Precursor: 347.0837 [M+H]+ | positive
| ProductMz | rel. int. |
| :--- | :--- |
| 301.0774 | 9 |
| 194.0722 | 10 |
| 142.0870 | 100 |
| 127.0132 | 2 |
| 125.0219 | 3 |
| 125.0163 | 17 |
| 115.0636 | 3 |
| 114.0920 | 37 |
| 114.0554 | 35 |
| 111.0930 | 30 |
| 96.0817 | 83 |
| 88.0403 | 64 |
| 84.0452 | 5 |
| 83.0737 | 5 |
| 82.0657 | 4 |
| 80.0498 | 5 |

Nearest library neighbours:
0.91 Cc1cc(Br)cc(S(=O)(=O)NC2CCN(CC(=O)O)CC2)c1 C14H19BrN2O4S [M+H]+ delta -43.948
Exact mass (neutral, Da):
346.0754
Formula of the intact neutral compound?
C14H19ClN2O4S
Compound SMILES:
Cc1cccc(Cl)c1S(=O)(=O)NC1CCN(CC(=O)O)CC1
Which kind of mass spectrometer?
Bruker timsTOF Pro 2
Which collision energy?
40 eV
CCS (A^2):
175.5
